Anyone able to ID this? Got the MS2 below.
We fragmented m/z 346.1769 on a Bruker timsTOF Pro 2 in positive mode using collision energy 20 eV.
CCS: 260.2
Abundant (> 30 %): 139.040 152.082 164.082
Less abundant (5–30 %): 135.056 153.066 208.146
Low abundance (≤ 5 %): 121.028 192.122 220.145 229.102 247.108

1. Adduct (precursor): [M+H]+
2. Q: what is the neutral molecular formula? C18H23N3O4
3. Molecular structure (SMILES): Cc1oc(CNC(=O)c2cc(C3CC3)n(C(C)(C)C)n2)cc1C(=O)O
4. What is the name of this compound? 5-{[(1-tert-butyl-5-cyclopropyl-1H-pyrazol-3-yl)formamido]methyl}-2-methylfuran-3-carboxylic acid
